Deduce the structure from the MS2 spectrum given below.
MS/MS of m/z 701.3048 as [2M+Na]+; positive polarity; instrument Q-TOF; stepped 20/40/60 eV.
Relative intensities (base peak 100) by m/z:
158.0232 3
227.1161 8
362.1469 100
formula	C19H21N3O3
smiles	C1(=O)CCCN1CC(NC(=O)c1ccc(C)[nH]c1=O)c1ccccc1
